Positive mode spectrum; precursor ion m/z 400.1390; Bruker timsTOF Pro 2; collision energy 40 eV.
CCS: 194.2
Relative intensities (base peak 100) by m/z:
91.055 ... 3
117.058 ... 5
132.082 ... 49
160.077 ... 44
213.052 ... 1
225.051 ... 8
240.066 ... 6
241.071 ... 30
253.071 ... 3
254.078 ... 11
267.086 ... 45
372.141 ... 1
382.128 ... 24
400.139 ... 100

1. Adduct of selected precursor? [M+H]+
2. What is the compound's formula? C20H16F3N5O
3. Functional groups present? lactam; aniline nitrogen; benzene ring; pyridine; pyrimidine; trifluoromethyl
4. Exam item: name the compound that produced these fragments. 1-(2-{[2-(pyridin-4-yl)-6-(trifluoromethyl)pyrimidin-4-yl]amino}ethyl)-2,3-dihydro-1H-indol-2-one
5. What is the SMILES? O=C1Cc2ccccc2N1CCNc1cc(C(F)(F)F)nc(-c2ccncc2)n1
